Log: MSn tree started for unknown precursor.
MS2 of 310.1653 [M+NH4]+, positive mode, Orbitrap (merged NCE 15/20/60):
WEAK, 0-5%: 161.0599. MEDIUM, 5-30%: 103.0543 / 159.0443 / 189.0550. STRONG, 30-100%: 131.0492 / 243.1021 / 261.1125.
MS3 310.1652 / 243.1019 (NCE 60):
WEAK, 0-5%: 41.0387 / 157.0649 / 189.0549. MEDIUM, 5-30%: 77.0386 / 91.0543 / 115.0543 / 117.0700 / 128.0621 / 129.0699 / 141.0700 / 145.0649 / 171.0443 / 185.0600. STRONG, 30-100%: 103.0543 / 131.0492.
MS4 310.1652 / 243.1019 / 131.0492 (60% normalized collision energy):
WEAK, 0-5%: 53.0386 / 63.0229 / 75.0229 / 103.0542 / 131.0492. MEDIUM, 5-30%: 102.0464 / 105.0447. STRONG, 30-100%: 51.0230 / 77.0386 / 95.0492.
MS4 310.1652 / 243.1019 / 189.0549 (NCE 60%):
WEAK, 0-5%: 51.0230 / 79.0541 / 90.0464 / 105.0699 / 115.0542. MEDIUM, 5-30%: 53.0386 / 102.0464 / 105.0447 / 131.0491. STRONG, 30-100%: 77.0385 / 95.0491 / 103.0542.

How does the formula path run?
C16H24NO5+, minus CH9NO2 gives C15H15O3+, minus C6H8O2 gives C9H7O+
C16H24NO5+, minus CH9NO2 gives C15H15O3+, minus C4H6 gives C11H9O3+
FORMULA	C16H20O5
SMILES	COc1ccc2ccc(=O)oc2c1CC(O)C(C)(C)OC
NAME	8-(2-hydroxy-3-methoxy-3-methylbutyl)-7-methoxychromen-2-one
